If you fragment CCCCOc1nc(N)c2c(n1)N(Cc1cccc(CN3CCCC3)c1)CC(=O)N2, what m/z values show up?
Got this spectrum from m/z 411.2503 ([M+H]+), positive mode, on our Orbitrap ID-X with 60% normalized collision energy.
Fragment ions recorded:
70.0649 3; 79.0540 9; 95.0489 2; 103.0540 5; 104.0619 2; 105.0697 100; 175.1356 3; 180.0518 3
